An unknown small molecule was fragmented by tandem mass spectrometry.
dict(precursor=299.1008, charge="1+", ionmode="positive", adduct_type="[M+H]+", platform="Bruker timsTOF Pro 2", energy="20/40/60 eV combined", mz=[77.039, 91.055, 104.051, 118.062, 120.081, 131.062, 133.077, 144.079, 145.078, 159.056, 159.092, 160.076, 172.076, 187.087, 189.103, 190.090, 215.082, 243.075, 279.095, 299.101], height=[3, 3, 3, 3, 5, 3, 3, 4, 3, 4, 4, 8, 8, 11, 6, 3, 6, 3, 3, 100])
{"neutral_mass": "298.0929", "fragments": "215.082 C12H11N2O2+; 172.076 C11H10NO+; 160.076 C10H10NO+", "formula": "C14H13F3N2O2", "rdbe": "8", "groups": "amide; benzene ring; trifluoromethyl", "smiles": "Cc1coc(-c2cc(NC(=O)CC(F)(F)F)ccc2C)n1", "name": "3,3,3-trifluoro-N-[4-methyl-3-(4-methyl-1,3-oxazol-2-yl)phenyl]propanamide"}
